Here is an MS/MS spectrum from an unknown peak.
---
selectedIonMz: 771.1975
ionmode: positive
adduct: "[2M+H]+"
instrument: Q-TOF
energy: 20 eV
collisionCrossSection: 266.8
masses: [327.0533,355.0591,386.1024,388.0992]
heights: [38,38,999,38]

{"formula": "C18H16ClN5O3", "smiles": "CNC(=O)c1ccc(OC)c(NC(=O)c2cn(-c3ccccc3Cl)nn2)c1"}
